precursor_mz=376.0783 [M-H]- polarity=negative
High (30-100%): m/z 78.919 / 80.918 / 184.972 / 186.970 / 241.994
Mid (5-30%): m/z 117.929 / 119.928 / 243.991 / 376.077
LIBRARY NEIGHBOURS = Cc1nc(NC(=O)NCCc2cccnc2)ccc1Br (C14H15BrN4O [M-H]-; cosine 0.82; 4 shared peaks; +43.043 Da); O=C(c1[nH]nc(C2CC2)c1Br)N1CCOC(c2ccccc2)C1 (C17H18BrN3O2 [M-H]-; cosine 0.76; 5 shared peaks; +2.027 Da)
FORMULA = C16H20BrN5O
RDBE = 9
SMILES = CN(C(=O)c1[nH]nc(C2CC2)c1Br)C1CCCc2c1cnn2C
INSTRUMENT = Bruker timsTOF Pro 2
COLLISION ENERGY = 40 eV
CCS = 188.1
